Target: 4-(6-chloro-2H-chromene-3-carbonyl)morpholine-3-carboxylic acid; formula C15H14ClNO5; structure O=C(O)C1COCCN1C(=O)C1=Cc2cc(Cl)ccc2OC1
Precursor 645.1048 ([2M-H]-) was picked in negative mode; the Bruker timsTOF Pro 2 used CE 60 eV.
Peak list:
165.0116 999 C9H6ClO-
278.0587 737 C14H13ClNO3-
209.0008 663
248.0476 371 C13H11ClNO2-
126.9956 188 C6H4ClO-
108.0457 105 C6H6NO-
162.9955 102 C9H4ClO-
232.0530 85 C13H11ClNO-
193.0058 74 C10H6ClO2-
322.0490 72 C15H13ClNO5-
220.0547 62 C12H11ClNO-
138.0560 58 C7H8NO2-
181.0064 43 C9H6ClO2-
233.0243 27
154.9924 25
Collision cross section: 229.5
